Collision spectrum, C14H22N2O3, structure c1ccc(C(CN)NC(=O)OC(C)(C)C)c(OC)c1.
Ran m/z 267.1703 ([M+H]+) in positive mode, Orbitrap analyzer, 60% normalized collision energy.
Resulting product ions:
30-100%:
91.0540 [C7H7+], 118.0650 [C8H8N+], 121.0647 [C8H9O+], 150.0914 [C9H12NO+]
5-30%:
93.0697 [C7H9+], 103.0540 [C8H7+], 105.0697 [C8H9+], 108.0568 [C7H8O+], 119.0728 [C8H9N+], 123.0804 [C8H11O+], 133.0648 [C9H9O+], 135.0679 [C8H9NO+]
